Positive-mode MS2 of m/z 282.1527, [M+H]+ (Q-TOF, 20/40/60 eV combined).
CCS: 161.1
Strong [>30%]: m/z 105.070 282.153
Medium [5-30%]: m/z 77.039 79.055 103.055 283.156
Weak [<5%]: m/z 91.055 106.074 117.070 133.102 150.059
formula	C15H23NO2S
name	3-methyl-4-[3-(2-methylphenyl)propyl]-1lambda6-thiomorpholine-1,1-dione
smiles	Cc1ccccc1CCCN1CCS(=O)(=O)CC1C
